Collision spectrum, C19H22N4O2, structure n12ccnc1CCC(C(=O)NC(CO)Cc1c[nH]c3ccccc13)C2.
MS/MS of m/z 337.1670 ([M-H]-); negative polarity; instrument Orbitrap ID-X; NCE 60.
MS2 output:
# M/Z	intensity
41.9982	100
121.0770	66
82.0409	41
154.0661	27
146.0722	27
80.0377	18
164.0828	18
93.0456	17
106.0534	16
147.0564	10
116.0505	7
81.0332	7
119.0612	6
135.0563	5
